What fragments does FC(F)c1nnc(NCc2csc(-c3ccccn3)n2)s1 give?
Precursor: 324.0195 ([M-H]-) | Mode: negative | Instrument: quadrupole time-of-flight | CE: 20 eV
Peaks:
up to 5%: 148.9859
5 to 30%: 215.0400,225.0240,252.0349,284.0080 [C12H6N5S2-]
over 30%: 304.0134 [C12H7FN5S2-],324.0198 [C12H8F2N5S2-]
Collision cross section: 174.9
